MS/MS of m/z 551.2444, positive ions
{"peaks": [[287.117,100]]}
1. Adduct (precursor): [2M+Na]+
2. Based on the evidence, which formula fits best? C14H17FN2O2
3. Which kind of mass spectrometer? Bruker timsTOF Pro 2
4. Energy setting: 60 eV
5. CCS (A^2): 218.7
